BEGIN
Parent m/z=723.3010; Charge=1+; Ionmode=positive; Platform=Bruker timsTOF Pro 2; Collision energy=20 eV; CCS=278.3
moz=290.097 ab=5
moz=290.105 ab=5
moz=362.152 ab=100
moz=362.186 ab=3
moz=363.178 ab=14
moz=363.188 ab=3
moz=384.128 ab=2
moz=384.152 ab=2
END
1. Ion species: [2M+H]+
2. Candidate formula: C18H23N3O3S
